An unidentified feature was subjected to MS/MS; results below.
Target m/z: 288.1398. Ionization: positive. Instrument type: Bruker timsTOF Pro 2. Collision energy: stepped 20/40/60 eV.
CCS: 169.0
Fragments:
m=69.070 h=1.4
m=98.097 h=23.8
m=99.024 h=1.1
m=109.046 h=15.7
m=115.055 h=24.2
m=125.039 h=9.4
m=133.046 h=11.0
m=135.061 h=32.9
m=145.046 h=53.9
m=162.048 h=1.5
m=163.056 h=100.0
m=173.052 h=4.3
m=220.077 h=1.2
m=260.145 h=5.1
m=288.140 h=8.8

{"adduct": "[M+H-NH3]+", "formula": "C17H21FN2O2", "smiles": "NC(=O)CN(C(=O)C1CC1c1ccc(F)cc1)C1CCCC1"}
